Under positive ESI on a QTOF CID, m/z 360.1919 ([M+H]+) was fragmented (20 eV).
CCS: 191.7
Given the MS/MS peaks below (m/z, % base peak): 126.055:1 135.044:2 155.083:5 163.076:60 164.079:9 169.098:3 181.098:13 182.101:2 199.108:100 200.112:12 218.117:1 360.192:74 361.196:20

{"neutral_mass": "359.1845", "formula": "C19H25N3O4", "rdbe": "9", "smiles": "CCOc1ccc(C(=O)N2CC(N3CC(C(=O)NC)CC3=O)C2)cc1C"}
